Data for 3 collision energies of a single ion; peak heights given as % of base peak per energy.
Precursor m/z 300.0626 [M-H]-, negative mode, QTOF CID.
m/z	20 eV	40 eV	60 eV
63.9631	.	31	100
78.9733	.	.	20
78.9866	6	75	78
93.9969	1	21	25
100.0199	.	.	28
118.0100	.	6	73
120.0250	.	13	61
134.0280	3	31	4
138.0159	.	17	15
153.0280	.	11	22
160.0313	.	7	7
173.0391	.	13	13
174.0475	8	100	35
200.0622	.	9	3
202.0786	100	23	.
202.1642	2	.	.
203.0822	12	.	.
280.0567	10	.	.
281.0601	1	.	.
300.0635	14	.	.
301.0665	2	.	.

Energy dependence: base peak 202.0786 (C11H9FN3-) at low CE -> 63.9631 (O2S-) at high CE.
Fragment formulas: 280.0567 C12H11FN3O2S-, 202.0786 C11H9FN3-, 174.0475 C9H5FN3-, 153.0280 C7H3F2N2-, 138.0159 C7H2F2N-, 134.0280 C4H8NO2S-, 120.0250 C7H3FN-, 118.0100 C7HFN-. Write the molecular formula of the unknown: C12H13F2N3O2S. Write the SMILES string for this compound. CS(=O)(=O)NC1CCN(c2c(F)cc(C#N)cc2F)C1.
